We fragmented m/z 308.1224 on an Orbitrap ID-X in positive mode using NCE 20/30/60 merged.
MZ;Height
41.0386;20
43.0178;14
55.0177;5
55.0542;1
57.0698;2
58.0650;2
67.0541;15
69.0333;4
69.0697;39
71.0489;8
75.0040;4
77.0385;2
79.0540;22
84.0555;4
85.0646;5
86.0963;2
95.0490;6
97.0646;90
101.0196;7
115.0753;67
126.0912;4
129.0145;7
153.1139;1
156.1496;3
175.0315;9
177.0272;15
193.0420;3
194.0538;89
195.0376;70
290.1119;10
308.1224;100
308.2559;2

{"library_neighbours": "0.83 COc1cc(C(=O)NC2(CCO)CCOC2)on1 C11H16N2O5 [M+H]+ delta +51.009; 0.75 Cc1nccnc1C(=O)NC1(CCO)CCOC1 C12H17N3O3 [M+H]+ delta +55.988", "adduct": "[M+H]+", "formula": "C12H16F3N3O3", "fragments": "194.0538 C6H7F3N3O+, 177.0272 C6H4F3N2O+, 115.0753 C6H11O2+, 97.0646 C6H9O+, 79.0540 C6H7+, 69.0697 C5H9+, 67.0541 C5H7+, 41.0386 C3H5+", "smiles": "Cc1c(C(=O)NC2(CCO)CCOC2)n[nH]c1C(F)(F)F"}
